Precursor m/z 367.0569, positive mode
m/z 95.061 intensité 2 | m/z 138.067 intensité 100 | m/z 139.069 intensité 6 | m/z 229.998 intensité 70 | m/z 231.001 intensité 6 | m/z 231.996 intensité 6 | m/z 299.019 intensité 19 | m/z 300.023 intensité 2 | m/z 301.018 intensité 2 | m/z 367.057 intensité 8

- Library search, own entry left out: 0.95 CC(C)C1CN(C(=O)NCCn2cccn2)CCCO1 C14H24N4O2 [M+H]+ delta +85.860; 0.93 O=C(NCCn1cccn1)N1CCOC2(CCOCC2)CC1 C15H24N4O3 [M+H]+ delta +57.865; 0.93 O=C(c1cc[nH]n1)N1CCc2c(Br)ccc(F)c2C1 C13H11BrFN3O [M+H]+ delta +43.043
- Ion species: [M+H]+
- Exact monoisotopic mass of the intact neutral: 366.0492
- Elemental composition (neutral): C15H16BrFN4O
- Assign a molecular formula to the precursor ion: C15H17BrFN4O+
- Assign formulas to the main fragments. 299.019 C12H13BrFN2O+, 229.998 C9H10BrFN+, 138.067 C6H8N3O+
- Please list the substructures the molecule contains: urea, benzene ring, pyrazole, aryl fluoride, aryl bromide
- Compound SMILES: O=C(NCCn1cccn1)N1CCc2c(Br)ccc(F)c2C1
- Which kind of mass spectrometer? Bruker timsTOF Pro 2
- Collision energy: 20 eV
- Collision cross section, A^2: 177.3
